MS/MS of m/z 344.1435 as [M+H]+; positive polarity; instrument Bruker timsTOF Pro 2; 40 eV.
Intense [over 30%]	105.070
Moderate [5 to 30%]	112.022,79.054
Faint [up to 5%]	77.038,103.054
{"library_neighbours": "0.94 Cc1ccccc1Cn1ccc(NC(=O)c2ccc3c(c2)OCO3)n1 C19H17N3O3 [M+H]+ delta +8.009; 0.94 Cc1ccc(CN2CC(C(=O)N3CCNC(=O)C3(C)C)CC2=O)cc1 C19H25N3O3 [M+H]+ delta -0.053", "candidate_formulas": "C9H23FN7O2PS (+1.9 ppm), C18H21N3O2S (+2.3 ppm), C10H25N5O4S2 (+4.2 ppm), C12H23F2N3O4S (-4.4 ppm), C13H21F4N3OS (+6.1 ppm); 60 CHNOPSFCl formulas within 10 ppm", "formula": "C18H21N3O2S", "groups": "amide; lactam; benzene ring; thiazole", "smiles": "Cc1ccc(CN2CC(C(=O)NCc3nc(C)cs3)CC2=O)cc1"}
